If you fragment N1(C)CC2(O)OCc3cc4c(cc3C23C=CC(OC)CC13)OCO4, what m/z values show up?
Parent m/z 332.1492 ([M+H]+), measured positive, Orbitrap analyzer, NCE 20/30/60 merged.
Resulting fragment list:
<peaks>
(44.0495,4)
(120.0807,5)
(153.0698,26)
(181.0650,37)
(210.0917,6)
(211.0758,9)
(238.0867,7)
(240.1022,12)
(243.1021,3)
(254.1179,5)
(264.1022,6)
(271.1210,8)
(282.1130,9)
(286.1443,5)
(314.1391,100)
(332.1497,15)
</peaks>
